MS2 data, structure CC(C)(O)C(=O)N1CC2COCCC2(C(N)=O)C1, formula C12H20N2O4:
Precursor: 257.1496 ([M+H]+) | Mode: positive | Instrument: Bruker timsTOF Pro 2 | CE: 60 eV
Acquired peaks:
Ion m/z	Int.	Annotation
77.039	30	C6H5+
79.055	31	C6H7+
80.050	38	C5H6N+
81.070	50	C6H9+
93.058	58	C6H7N+
94.065	37	C6H8N+
96.081	42	C6H10N+
97.065	100	C6H9O+
108.081	35	C7H10N+
122.097	29	C8H12N+
126.091	33	C7H12NO+
166.125	35	C10H16NO+
Collision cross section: 154.1
